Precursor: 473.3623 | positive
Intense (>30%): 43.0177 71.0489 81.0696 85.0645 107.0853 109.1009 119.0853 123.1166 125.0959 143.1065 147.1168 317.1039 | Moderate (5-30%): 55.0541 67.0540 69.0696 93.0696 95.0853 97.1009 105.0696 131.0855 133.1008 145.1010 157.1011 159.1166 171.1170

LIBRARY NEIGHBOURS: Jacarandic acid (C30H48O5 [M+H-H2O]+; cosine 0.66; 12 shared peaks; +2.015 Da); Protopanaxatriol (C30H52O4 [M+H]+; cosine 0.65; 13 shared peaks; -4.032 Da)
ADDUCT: [M+H-H2O]+
CANDIDATE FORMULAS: C30H50O5 (-0.5 ppm), C23H50N6O3S (-1.9 ppm), C21H44F2N10O (-2.4 ppm), C23H47F5N4O (-2.9 ppm); 20 CHNOPSFCl formulas within 5 ppm
FORMULA: C30H50O5
NP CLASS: Terpenoids / Triterpenoids / Cycloartane triterpenoids
SMILES: C1(C)(C)C(O)CCC23CC24CCC2(C)C(C5(C)CCC(C(C)(C)O)O5)C(O)CC2(C)C4CC(O)C13
NAME: Cycloastragenol
MAIN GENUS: Astragalus
INSTRUMENT: Orbitrap ID-X
COLLISION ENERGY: NCE 60
